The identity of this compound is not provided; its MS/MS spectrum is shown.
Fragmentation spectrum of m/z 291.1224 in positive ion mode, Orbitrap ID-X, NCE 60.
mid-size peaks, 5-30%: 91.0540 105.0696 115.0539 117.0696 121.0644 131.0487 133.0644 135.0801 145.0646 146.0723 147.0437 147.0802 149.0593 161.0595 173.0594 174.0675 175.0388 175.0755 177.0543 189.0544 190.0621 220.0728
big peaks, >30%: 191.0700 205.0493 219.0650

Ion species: [M+H]+
What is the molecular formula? C16H18O5
RDBE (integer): 8
Ontology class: Coumarins and derivatives
Title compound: (-)-Toddanol
Structure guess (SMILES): C=C(C)C(O)Cc1c(OC)cc2oc(=O)ccc2c1OC
Name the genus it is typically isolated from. Toddalia
